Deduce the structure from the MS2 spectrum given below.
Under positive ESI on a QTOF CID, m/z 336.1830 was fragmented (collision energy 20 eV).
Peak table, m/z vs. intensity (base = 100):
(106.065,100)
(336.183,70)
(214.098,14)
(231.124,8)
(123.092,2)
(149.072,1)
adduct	[M+H]+
neutral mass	335.1746
precursor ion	C19H22N5O+
fragments	231.124 C12H15N4O+; 214.098 C12H12N3O+; 106.065 C7H8N+
formula	C19H21N5O
rdbe	12
groups	urea; benzene ring; pyridine; pyrazole
smiles	c1cc(-n2cccn2)ccc1CCNC(=O)NCCc1ccncc1
